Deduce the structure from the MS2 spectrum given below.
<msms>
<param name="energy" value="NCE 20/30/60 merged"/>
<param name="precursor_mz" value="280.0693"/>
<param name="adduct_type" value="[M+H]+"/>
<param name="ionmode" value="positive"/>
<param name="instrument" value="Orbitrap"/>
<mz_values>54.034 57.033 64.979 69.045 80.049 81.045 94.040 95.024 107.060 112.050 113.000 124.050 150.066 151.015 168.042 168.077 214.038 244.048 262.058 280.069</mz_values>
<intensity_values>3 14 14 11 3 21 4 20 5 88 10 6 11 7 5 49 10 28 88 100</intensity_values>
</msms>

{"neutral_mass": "279.0620", "fragments": "262.058 C8H13N3O5P+; 244.048 C8H11N3O4P+; 168.077 C7H10N3O2+; 112.050 C4H6N3O+; 81.045 C4H5N2+", "formula": "C8H14N3O6P", "rdbe": "4", "groups": "alcohol, aniline nitrogen, pyrimidine", "name": "Cidofovir", "smiles": "Nc1ccn(CC(CO)OCP(=O)(O)O)c(=O)n1"}
